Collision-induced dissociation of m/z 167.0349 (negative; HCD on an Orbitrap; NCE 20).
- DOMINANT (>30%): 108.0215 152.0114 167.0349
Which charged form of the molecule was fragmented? [M-H]-
Formulas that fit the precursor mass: C8H8O4 (-0.5 ppm), C6H10F2OS (+0.8 ppm)
Empirical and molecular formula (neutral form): C8H8O4
Major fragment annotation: 152.0114 C7H4O4-, 108.0215 C6H4O2-
Which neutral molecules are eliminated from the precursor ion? CH3 (a methyl radical) to 152.0114
npclassifier: Shikimates and Phenylpropanoids; Phenolic acids (C6-C1); Simple phenolic acids
Canonical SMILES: COc1ccc(O)c(C(=O)O)c1
What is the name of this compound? 5-Methoxysalicylic acid
Organism(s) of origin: Thalictrum fargesii, Conyza bonariensis
